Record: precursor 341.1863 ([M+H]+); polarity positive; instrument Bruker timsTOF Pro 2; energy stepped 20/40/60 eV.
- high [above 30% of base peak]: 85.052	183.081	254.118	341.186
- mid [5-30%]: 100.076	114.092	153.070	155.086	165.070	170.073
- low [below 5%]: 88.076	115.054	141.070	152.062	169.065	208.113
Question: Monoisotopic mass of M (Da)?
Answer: 340.1787
Question: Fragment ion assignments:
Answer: 254.118 C16H16NO2+, 183.081 C13H11O+, 155.086 C12H11+, 100.076 C5H10NO+, 85.052 C4H7NO+
Question: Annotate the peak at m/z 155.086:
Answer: C12H11+
Question: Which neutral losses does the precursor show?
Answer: C4H9NO (morpholine) to 254.118
Question: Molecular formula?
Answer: C20H24N2O3
Question: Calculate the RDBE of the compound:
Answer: 10
Question: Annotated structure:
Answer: O=C(COc1ccc(-c2ccccc2)cc1)NCCN1CCOCC1
